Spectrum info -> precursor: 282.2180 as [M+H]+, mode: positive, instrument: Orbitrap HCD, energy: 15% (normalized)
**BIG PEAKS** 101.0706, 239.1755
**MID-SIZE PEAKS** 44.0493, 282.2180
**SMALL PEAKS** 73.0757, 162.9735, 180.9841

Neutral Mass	281.2103
Precursor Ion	C15H28N3O2+
Fragments	239.1755 C13H23N2O2+; 101.0706 C4H9N2O+; 44.0493 C2H6N+
Formula	C15H27N3O2
Rdbe	4
Groups	lactam; urea
Smiles	CCCC1CCCCC1CNC(=O)N1CC(=O)N(C)C1
